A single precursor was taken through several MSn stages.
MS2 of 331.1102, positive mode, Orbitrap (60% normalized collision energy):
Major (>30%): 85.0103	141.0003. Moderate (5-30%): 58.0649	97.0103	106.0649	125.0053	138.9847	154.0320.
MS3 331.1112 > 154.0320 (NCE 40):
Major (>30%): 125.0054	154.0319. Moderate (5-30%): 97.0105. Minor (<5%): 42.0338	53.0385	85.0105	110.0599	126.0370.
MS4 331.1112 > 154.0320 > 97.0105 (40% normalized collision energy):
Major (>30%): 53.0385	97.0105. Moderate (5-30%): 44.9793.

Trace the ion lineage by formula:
C17H19N2O3S+ -(C10H11NO2)-> C7H8NOS+ -(C2H3NO)-> C5H5S+
Question: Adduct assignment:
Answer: [M+H]+
Question: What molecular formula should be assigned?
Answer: C17H18N2O3S
Question: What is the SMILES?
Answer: CN(Cc1ccsc1C(=O)O)C1CCN(c2ccccc2)C1=O
